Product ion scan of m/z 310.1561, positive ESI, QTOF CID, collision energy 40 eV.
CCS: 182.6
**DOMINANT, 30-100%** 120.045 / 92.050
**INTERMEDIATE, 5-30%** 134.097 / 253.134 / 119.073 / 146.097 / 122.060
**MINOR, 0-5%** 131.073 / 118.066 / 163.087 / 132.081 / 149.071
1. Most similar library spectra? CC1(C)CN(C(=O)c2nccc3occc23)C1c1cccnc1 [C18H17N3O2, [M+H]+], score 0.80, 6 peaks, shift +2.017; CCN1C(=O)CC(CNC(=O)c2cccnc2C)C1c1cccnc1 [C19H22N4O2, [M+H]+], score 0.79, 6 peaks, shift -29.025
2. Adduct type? [M+H]+
3. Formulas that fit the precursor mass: C18H19N3O2 (+3.5 ppm), C10H24ClN7S (-4.6 ppm), C10H23N5O4S (+5.7 ppm); 26 CHNOPSFCl formulas within 10 ppm
4. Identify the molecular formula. C18H19N3O2
5. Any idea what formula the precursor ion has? C18H20N3O2+
6. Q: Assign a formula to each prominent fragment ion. 253.134 C16H17N2O+; 146.097 C10H12N+; 134.097 C9H12N+; 131.073 C9H9N+; 122.060 C7H8NO+; 120.045 C7H6NO+; 119.073 C8H9N+; 92.050 C6H6N+
7. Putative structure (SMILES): Cc1ccc(N2CCN(C(=O)c3ccc(C)nc3)CC2=O)cc1
